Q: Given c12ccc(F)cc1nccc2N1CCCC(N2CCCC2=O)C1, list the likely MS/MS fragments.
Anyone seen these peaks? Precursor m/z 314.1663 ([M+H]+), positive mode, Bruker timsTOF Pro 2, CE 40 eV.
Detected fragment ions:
86.060  8 (C4H8NO+)
98.060  7 (C5H8NO+)
124.112  7 (C8H14N+)
134.097  5
152.108  17 (C9H14NO+)
161.064  4
163.067  7 (C9H8FN2+)
174.065  5
175.067  44 (C10H8FN2+)
187.067  8 (C11H8FN2+)
188.076  5 (C11H9FN2+)
201.083  35 (C12H10FN2+)
209.108  6
229.114  100 (C14H14FN2+)
231.093  4
314.167  47 (C18H21FN3O+)
Ion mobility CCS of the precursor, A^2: 171.3
